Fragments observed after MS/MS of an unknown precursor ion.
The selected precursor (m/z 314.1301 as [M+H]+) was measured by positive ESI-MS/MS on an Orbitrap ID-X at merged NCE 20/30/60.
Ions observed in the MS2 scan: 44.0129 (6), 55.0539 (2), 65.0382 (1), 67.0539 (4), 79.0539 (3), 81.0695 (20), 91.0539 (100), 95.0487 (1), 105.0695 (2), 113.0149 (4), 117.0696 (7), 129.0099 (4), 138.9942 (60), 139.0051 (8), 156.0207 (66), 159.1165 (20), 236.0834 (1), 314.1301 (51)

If [M+H]+ is correct, the neutral compound is 314.1301 - 1.0073 = 313.1228 Da.
Accurate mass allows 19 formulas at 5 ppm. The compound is C19H20ClNO (-1.7 ppm, 10 rings plus double bonds).
Assigned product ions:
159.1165 C12H15+, loss of C7H6ClNO
156.0207 C7H7ClNO+, loss of C12H14
138.9942 C7H4ClO+, loss of C12H17N
91.0539 C7H7+, loss of C12H14ClNO
81.0695 C6H9+, loss of C13H12ClNO
Fragment-to-structure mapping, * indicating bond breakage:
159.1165 *CC1(c2ccccc2)CCCC1
156.0207 *NC(=O)c1ccc(Cl)cc1
138.9942 *C(=O)c1ccc(Cl)cc1
81.0695 *CC1(*)CCCC1
Annotated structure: 4-chloro-N-[(1-phenylcyclopentyl)methyl]benzamide (C19H20ClNO), O=C(NCC1(c2ccccc2)CCCC1)c1ccc(Cl)cc1
